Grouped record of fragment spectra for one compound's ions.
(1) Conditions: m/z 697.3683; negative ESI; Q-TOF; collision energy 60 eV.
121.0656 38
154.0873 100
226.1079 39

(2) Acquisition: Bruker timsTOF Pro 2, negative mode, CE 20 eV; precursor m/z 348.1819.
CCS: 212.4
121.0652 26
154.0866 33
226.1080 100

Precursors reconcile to 349.1878 from 697.3683 as [2M-H]-; 349.1892 from 348.1819 as [M-H]-.
1. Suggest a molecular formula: C19H27NO5
2. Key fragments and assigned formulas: from the [M-H]- precursor, 226.1080 C11H16NO4-, 154.0866 C8H12NO2-, 121.0652 C8H9O-
3. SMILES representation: Cc1cccc(OCCC(=O)N(CCC(=O)O)C2CCOCC2)c1C
4. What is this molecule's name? 3-[3-(2,3-dimethylphenoxy)-N-(oxan-4-yl)propanamido]propanoic acid
